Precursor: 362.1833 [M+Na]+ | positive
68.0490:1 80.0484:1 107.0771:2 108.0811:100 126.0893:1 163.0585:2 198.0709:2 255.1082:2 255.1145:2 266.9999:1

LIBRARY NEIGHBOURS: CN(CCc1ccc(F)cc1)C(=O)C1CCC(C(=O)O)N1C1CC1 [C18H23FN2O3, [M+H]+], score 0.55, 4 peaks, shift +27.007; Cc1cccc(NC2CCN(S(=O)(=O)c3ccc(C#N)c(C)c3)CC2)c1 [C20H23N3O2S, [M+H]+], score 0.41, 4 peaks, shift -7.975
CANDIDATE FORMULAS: C17H29ClF3N (+0.1 ppm), C20H25N3O2 (-1.8 ppm), C12H27ClFN7O (-2.6 ppm), C18H30NO3P (-6.6 ppm), C12H30ClN7S (-9.2 ppm); 26 CHNOPSFCl formulas within 10 ppm
FORMULA: C20H25N3O2
PRECURSOR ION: C20H25N3NaO2+
GROUPS: amide, lactam, benzene ring
SMILES: Cc1ccc(CN2C(=O)CCC2C(=O)NCc2ccc(C)n2C)cc1
INSTRUMENT: Bruker timsTOF Pro 2
COLLISION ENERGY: 40 eV
CCS: 178.8
